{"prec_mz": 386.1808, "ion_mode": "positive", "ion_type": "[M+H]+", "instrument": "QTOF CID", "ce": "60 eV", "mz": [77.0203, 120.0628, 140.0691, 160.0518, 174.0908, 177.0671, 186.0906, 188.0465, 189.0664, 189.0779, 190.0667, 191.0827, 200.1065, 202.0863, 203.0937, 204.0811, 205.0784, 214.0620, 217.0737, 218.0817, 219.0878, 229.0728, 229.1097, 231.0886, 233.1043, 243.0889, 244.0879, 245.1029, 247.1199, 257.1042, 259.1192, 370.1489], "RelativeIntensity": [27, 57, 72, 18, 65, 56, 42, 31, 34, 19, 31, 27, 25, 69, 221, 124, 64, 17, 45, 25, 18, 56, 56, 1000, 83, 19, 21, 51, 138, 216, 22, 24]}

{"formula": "C17H22F3N5O2", "smiles": "COc1cc2nc(N3CCN(C(C)C(F)(F)F)CC3)nc(N)c2cc1OC"}
